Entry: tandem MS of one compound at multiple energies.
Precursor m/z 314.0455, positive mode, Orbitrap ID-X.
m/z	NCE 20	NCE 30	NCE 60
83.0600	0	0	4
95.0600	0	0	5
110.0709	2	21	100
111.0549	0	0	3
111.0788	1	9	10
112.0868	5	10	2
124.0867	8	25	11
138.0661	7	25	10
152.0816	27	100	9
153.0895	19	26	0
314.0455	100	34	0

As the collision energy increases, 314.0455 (C13H14Cl2N3O2+) gives way to 110.0709 (C5H8N3+) as the dominant ion.
{"adduct": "[M+H]+", "fragments": "153.0895 C7H11N3O+, 152.0816 C7H10N3O+, 138.0661 C6H8N3O+, 124.0867 C6H10N3+, 110.0709 C5H8N3+", "formula": "C13H13Cl2N3O2", "smiles": "Cc1cc(NC(=O)COc2ccc(Cl)cc2Cl)n(C)n1"}
